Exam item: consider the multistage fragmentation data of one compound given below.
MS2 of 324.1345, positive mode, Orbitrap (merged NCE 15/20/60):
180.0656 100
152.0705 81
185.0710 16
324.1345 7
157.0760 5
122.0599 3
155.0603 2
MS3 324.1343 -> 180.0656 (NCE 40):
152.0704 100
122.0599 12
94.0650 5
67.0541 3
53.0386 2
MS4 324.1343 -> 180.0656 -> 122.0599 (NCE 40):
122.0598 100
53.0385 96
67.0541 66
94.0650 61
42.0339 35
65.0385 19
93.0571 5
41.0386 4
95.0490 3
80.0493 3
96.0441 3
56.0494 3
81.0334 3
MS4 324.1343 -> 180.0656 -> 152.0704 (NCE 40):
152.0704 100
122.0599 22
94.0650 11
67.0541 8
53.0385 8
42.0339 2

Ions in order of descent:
C18H18N3O3+ -(C9H8N2)-> C9H10NO3+ -(C2H2O2)-> C7H8NO+
C18H18N3O3+ -(C9H8N2)-> C9H10NO3+ -(CO)-> C8H10NO2+
{"adduct": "[M+H]+", "formula": "C18H17N3O3", "smiles": "Cc1cc(=O)c(OCC(=O)Nc2cccc3cccnc23)cn1C"}
